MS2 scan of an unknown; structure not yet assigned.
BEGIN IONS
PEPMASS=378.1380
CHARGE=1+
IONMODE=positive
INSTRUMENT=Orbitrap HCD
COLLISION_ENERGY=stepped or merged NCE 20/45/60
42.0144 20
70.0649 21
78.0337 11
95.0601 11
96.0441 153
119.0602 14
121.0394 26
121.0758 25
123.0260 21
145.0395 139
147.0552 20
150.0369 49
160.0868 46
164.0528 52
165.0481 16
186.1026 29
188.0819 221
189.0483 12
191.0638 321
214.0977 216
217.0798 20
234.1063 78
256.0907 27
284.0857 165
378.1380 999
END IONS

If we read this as [M+H]+, the neutral should be 378.1380 - 1.0073 = 377.1307 Da.
Exam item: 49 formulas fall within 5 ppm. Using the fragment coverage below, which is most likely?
C19H21ClFN3O2 +0.2 ppm, 92%
C18H21FN3O3P +0.7 ppm, 92%
C20H19N5OS -0.8 ppm, 99%
C12H21ClFN9S -1.6 ppm, 88%
C17H20FN5O2S -3.8 ppm, 99%
Result: C20H19N5OS (-0.8 ppm, RDBE 14). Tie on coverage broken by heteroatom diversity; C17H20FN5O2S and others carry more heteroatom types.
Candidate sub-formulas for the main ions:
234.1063 C12H16N3S+, loss of C8H4N2O
214.0977 C12H12N3O+, loss of C8H8N2S
191.0638 C10H11N2S+, loss of C10H9N3O
188.0819 C10H10N3O+, loss of C10H10N2S
145.0395 C8H5N2O+, loss of C12H15N3S
Substructure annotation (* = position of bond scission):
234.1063 *N1CCN(c2nc3c(C)cccc3s2)CC1
214.0977 *CCN(CC*)c1cc(=O)n2ccccc2n1
145.0395 *c1cc(=O)n2ccccc2n1
Note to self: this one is Cc1cccc2sc(N3CCN(c4cc(=O)n5ccccc5n4)CC3)nc12, C20H19N5OS.
